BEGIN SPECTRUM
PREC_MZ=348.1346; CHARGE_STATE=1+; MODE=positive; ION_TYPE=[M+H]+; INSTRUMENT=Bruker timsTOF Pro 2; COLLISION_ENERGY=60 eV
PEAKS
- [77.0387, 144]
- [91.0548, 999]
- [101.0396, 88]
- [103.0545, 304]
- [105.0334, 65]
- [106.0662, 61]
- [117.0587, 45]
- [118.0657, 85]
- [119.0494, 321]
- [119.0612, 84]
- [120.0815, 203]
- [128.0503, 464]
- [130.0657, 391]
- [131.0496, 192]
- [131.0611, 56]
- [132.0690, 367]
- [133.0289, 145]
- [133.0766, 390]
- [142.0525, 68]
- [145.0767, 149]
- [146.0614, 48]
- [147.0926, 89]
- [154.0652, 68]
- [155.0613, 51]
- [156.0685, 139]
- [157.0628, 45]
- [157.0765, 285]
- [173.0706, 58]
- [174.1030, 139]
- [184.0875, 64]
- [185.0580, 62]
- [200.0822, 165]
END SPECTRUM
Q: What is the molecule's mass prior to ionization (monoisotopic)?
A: 347.1270
Q: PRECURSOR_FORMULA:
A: C20H18N3O3+
Q: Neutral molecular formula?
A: C20H17N3O3
Q: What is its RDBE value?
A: 14
Q: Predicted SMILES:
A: O=C1OC(C(=O)Nc2ccnn2-c2ccccc2C)Cc2ccccc21
